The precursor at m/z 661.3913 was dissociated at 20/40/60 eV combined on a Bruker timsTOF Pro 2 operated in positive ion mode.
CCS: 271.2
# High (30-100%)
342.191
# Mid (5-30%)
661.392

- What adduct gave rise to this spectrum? [2M+Na]+
- Elemental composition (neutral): C16H25N5O2
